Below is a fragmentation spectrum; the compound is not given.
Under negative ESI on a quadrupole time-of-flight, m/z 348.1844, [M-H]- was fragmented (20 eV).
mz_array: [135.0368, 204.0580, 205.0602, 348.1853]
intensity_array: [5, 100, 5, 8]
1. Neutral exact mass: 349.1914
2. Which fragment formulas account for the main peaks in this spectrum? 204.0580 C10H7FN3O-, 135.0368 C7H4FN2-
3. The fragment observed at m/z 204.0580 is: C10H7FN3O-
4. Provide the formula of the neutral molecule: C17H24FN5O2
5. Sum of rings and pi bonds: 8
6. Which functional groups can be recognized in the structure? tertiary amine, aniline nitrogen, nitrile, urea, benzene ring, morpholine, aryl fluoride
7. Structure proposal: CN(CCN1CCOCC1)C(=O)NCCNc1cccc(F)c1C#N
8. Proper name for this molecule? 1-{2-[(2-cyano-3-fluorophenyl)amino]ethyl}-3-methyl-3-[2-(morpholin-4-yl)ethyl]urea
